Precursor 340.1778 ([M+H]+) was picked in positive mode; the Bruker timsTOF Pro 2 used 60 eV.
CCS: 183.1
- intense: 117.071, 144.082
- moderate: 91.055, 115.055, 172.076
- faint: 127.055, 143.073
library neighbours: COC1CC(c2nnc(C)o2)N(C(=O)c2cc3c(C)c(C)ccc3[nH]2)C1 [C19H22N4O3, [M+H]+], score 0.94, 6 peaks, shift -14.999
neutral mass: 339.1695
formula: C18H21N5O2
precursor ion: C18H22N5O2+
smiles: Cc1ccc2[nH]c(C(=O)N3CCOC(Cn4ccnn4)C3)cc2c1C
name: 4,5-dimethyl-2-{2-[(1H-1,2,3-triazol-1-yl)methyl]morpholine-4-carbonyl}-1H-indole
